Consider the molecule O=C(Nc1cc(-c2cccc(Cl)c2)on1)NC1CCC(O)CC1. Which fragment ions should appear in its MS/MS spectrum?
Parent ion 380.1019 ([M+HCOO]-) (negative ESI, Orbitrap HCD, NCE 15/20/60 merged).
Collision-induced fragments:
strong (>30%): 193.017 334.096
medium (5-30%): 44.998
weak (<5%): 178.006
